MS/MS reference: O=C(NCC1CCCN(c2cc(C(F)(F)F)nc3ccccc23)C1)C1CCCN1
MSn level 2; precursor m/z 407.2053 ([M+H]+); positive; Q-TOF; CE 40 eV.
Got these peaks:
WEAK [<5%]: [213.062 [C10H8F3N2+], 225.065 [C11H8F3N2+], 239.078 [C12H10F3N2+], 291.110 [C16H14F3N2+], 336.131 [C17H17F3N3O+]]
MEDIUM [5-30%]: [281.127 [C15H16F3N2+], 293.123]
STRONG [>30%]: [70.065 [C4H8N+], 310.152 [C16H19F3N3+], 338.147 [C17H19F3N3O+], 407.206 [C21H26F3N4O+]]
CCS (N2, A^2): 188.3
